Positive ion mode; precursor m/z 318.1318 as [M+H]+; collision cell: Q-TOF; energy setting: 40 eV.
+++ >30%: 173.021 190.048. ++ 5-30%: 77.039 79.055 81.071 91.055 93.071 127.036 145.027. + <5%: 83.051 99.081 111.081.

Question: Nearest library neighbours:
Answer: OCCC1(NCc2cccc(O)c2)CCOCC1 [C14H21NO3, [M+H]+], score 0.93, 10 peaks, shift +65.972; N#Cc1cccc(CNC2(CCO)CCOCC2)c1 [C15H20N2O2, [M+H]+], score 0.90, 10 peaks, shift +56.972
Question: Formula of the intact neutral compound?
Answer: C15H18F3NO3
Question: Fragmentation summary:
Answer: 190.048 C8H7F3NO+, 173.021 C8H4F3O+, 145.027 C7H4F3+, 127.036 C7H5F2+, 81.071 C6H9+
Question: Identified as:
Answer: 3-(difluoromethyl)-4-fluoro-N-[4-(2-hydroxyethyl)oxan-4-yl]benzamide
Question: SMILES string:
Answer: O=C(NC1(CCO)CCOCC1)c1ccc(F)c(C(F)F)c1
